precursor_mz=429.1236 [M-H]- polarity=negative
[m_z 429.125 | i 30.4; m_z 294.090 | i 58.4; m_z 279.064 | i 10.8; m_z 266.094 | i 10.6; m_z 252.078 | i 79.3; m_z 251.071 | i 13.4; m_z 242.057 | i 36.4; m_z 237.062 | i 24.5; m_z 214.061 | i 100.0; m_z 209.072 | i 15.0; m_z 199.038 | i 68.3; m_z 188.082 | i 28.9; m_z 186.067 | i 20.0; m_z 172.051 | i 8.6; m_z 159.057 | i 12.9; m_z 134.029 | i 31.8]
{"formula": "C20H22N4O5S", "fragments": "294.090 C16H12N3O3-; 252.078 C14H10N3O2-; 214.061 C11H8N3O2-", "groups": "amide; sulfonamide; benzene ring; pyrrolidine; furan; pyrimidine", "smiles": "Cc1oc(C(=O)N(C)Cc2nc3ccccc3c(=O)[nH]2)cc1S(=O)(=O)N1CCCC1", "instrument": "Bruker timsTOF Pro 2", "collision_energy": "40 eV", "ccs": "194.4"}
